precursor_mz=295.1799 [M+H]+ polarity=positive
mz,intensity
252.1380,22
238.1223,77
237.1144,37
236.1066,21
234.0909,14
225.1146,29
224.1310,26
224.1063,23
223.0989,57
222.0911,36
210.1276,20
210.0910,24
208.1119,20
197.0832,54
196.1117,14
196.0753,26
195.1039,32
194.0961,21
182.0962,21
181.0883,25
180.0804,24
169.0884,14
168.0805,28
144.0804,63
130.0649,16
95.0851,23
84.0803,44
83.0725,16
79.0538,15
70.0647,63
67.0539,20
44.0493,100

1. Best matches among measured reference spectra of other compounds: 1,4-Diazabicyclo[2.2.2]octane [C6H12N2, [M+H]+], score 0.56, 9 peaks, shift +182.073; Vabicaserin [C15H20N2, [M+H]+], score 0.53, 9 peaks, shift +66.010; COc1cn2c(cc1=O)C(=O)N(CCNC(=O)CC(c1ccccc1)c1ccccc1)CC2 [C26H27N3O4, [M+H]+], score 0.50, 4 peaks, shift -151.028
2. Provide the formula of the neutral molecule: C19H22N2O
3. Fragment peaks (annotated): 238.1223 C16H16NO+; 237.1144 C16H15NO+; 223.0989 C15H13NO+; 197.0832 C13H11NO+; 144.0804 C10H10N+; 84.0803 C5H10N+; 70.0647 C4H8N+; 44.0493 C2H6N+
4. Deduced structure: CCC12CCCN3CCc4c(n(c5ccccc45)C(=O)C1)C32
5. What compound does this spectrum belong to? eburnamonine
6. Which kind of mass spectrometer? Orbitrap ID-X
7. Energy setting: NCE 60%
